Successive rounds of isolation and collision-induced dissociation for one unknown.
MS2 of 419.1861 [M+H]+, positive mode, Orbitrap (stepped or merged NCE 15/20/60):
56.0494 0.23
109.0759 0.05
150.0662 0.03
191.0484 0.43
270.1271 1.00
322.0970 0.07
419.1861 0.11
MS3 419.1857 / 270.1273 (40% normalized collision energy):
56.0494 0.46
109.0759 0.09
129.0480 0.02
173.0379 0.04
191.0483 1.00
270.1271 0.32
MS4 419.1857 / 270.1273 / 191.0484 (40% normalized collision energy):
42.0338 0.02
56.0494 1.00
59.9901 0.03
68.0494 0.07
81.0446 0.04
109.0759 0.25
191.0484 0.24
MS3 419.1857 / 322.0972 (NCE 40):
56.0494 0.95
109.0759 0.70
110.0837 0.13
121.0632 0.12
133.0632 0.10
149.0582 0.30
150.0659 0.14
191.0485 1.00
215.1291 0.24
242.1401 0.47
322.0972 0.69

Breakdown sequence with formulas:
C19H27N6O3S+, minus C7H7N3O gives C12H20N3O2S+
1. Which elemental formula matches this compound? C19H26N6O3S
2. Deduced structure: n1c(OCC2CCN(S(=O)(=O)c3cn(CC)c(C)n3)CC2)ccc2nc(C)cn12
